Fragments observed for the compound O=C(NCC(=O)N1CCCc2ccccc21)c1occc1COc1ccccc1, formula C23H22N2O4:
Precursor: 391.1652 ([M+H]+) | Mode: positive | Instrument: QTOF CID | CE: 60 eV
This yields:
INTENSE: [109.029, 118.066, 145.065, 136.040, 173.061]
MODERATE: [106.066, 117.071, 134.098]
CCS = 196.8
